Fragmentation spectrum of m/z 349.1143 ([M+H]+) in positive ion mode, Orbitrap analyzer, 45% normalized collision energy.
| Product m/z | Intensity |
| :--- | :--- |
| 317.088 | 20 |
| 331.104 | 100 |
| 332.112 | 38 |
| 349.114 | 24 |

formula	C21H14F2N2O
fragments	332.112 C21H14F2N2+, 331.104 C21H13F2N2+, 317.088 C20H11F2N2+
rdbe	15
name	p38 MAPK-IN-1
smiles	Cc1ccccc1-c1c2nccc(-c3ccc(F)cc3F)c2cc[n+]1[O-]
